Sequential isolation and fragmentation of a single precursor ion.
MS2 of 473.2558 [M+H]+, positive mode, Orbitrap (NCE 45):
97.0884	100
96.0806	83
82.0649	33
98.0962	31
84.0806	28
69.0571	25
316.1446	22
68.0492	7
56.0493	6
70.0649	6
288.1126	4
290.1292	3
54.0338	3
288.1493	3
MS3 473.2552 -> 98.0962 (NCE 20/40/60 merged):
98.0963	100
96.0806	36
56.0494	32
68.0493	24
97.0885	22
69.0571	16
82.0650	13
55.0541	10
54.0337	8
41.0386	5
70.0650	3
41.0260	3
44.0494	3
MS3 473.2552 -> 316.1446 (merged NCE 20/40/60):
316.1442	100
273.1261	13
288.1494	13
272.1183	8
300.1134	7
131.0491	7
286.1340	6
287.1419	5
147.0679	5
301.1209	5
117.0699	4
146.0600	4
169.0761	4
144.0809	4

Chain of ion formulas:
C28H33N4O3+ -(C22H21N3O3)-> C6H12N+
Which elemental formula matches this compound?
C28H32N4O3
What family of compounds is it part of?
Benzenoids / Phenol ethers
Any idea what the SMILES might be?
C1=CCOCc2cc(ccc2OCCN2CCCC2)Nc2nccc(n2)-c2cccc(c2)COC1
Which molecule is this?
Pacritinib
